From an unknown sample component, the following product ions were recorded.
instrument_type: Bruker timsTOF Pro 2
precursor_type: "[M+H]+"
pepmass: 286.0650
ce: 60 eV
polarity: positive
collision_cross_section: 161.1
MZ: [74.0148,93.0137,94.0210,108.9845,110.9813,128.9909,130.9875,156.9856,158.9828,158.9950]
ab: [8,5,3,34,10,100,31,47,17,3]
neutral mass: 285.0568
precursor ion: C13H14ClFNO3+
fragments: 156.9856 C7H3ClFO+, 128.9909 C6H3ClF+, 108.9845 C6H2Cl+
formula: C13H13ClFNO3
rdbe: 7
groups: carboxylic acid, amide, benzene ring, piperidine, aryl fluoride, aryl chloride
smiles: O=C(O)C1CCN(C(=O)c2ccc(Cl)cc2F)CC1
name: 1-(4-chloro-2-fluorobenzoyl)piperidine-4-carboxylic acid
